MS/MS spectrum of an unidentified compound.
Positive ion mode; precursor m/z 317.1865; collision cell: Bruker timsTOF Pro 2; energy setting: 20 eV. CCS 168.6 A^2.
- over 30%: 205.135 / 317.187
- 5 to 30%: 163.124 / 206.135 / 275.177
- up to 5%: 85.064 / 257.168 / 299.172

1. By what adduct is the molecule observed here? [M+H]+
2. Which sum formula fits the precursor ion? C18H25N2O3+
3. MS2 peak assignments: 275.177 C16H23N2O2+, 205.135 C12H17N2O+, 163.124 C10H15N2+
4. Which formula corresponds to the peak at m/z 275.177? C16H23N2O2+
5. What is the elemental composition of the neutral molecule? C18H24N2O3
6. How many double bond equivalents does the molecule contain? 8
7. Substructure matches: amide; benzene ring
8. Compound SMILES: CC(=O)N1CC(C)CN(C(=O)C2CCCOC2)c2ccccc21
